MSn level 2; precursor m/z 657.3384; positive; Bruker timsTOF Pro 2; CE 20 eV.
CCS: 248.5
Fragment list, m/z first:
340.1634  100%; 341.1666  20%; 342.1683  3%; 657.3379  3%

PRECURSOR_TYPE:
[2M+Na]+
What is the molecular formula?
C17H23N3O3
Elemental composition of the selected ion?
C34H46N6NaO6+
